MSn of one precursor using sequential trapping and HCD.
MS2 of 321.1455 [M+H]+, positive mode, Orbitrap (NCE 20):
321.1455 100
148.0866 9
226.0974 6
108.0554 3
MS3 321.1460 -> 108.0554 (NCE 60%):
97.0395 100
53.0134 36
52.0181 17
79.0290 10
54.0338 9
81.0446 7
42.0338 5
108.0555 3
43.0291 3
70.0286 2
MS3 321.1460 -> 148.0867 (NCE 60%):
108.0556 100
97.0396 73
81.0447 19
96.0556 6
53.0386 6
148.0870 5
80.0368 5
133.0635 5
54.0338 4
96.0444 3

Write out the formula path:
C17H17N6O+ -(C12H11N3O)-> C5H6N3+
C17H17N6O+ -(C9H7N3O)-> C8H10N3+
Molecular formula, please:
C17H16N6O
2D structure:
O=c1ccc(-c2ccncc2)nn1CC1CN(c2ncccn2)C1
